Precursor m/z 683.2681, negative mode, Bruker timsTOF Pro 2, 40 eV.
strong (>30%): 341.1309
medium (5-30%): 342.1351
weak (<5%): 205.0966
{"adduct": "[2M-H]-", "formula": "C19H19FN2O3", "groups": "amide, phenol, benzene ring, piperazine, aryl fluoride", "smiles": "O=C(Cc1ccccc1F)N1CCN(C(=O)c2cccc(O)c2)CC1"}
